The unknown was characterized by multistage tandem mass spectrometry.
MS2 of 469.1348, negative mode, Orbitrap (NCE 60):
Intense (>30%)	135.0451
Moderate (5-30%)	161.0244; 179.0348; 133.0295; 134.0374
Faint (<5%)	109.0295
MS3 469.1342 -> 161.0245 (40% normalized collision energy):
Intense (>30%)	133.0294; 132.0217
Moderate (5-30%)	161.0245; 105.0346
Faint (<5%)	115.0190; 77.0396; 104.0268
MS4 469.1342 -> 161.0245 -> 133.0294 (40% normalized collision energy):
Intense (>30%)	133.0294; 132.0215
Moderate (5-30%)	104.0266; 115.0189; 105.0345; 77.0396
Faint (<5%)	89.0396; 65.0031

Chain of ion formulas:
C21H25O12- -(C12H20O9)-> C9H5O3- -(CO)-> C8H5O2-
Adduct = [M-H]-
Formula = C21H26O12
Smiles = O=C(C=Cc1ccc(O)c(O)c1)OC1C(O)C=CC(OC2OC(CO)C(O)C(O)C2O)C1O
